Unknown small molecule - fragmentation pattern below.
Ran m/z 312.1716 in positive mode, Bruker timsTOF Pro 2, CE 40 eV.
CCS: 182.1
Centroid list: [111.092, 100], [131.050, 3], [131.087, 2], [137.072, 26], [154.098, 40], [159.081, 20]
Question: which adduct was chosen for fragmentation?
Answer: [M+H]+
Question: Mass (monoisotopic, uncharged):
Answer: 311.1634
Question: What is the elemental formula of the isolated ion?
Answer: C18H22N3O2+
Question: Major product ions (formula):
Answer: 159.081 C11H11O+; 154.098 C7H12N3O+; 137.072 C7H9N2O+; 111.092 C6H11N2+
Question: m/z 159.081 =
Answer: C11H11O+
Question: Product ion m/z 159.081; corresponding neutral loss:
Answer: C7H11N3O
Question: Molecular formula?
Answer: C18H21N3O2
Question: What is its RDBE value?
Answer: 10
Question: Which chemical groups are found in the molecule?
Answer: amide, benzene ring, furan, pyrazole
Question: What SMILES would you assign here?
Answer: Cc1nn(C)c(C)c1C(=O)NC(C)c1oc2ccccc2c1C
